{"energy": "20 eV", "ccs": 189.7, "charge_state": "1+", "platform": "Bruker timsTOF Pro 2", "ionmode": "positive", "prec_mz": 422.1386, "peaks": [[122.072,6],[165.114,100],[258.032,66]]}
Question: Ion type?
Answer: [M+H]+
Question: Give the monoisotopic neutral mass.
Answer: 421.1306
Question: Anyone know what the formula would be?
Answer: C22H20ClN5O2
Question: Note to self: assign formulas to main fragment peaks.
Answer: 258.032 C14H9ClNO2+, 165.114 C8H13N4+, 122.072 C6H8N3+
Question: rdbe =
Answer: 15
Question: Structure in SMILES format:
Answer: O=C(Nc1ccccc1C(=O)N1CCN(c2ncccn2)CC1)c1ccc(Cl)cc1
Question: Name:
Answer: 4-chloro-N-{2-[4-(pyrimidin-2-yl)piperazine-1-carbonyl]phenyl}benzamide
